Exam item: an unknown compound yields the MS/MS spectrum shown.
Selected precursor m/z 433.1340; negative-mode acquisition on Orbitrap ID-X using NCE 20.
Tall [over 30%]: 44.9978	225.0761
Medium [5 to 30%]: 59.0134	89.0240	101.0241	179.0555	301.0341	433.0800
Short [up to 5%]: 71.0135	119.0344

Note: [M+HCOO]- assumed; M = 433.1340 - 44.9982 = 388.1358 Da.
Exam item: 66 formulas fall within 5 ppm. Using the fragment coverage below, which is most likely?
C16H19F3N4O4 -0.1 ppm, 97%
C14H16N10O4 +0.5 ppm, 97%
C18H25FO6S +0.5 ppm, 97%
C11H17FN10O5 -2.4 ppm, 97%
C17H24O10 -3.0 ppm, 97%
Parsimony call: C17H24O10 (-3.0 ppm, RDBE 6) beats C14H16N10O4, which covers the fragments equally but needs more heteroatom kinds.
Fragments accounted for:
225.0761 C11H13O5-, loss of C7H12O7
179.0555 C6H11O6-, loss of C12H14O6
101.0241 C4H5O3-, loss of C14H20O9
89.0240 C3H5O3-, loss of C15H20O9
71.0135 C3H3O2-, loss of C15H22O10
59.0134 C2H3O2-, loss of C16H22O10; acetate or sugar cross-ring ion
44.9978 CHO2-, loss of C17H24O10
Which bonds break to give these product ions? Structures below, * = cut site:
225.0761 *OC1OC=C(C(=O)OC)C2C(=O)CC(C)C12
179.0555 *OC1OC(CO)C(O)C(O)C1O
101.0241 *OC=C(*)C(=O)OC
71.0135 *C(O)C(*)CO
Biosynthetic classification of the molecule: Terpenoids > Monoterpenoids
Most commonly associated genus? Verbena
The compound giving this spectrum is Verbenalin, C17H24O10, SMILES COC(=O)C1=COC(OC2OC(CO)C(O)C(O)C2O)C2C(C)CC(=O)C12.
